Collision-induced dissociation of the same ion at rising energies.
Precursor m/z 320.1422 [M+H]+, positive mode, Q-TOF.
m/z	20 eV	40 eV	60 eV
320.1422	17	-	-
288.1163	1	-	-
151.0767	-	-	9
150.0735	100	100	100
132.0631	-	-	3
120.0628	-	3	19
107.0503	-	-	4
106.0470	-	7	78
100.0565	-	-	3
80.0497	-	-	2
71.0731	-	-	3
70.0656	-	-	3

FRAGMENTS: 150.0735 C6H10F2NO+, 120.0628 C5H8F2N+, 106.0470 C4H6F2N+
FORMULA: C13H19F2N3O4
SMILES: C1(OC)(c2nnc(CN3CCOCC(F)(F)C3)o2)CCOC1
